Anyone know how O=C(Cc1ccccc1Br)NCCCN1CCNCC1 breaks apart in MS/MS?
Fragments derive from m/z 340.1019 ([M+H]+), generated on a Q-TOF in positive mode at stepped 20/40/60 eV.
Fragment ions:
89.039 3 C7H5+
90.047 4 C7H6+
127.123 3 C7H15N2+
168.965 74 C7H6Br+
254.018 65 C11H13BrNO+
340.103 100 C15H23BrN3O+
CCS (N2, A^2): 166.9
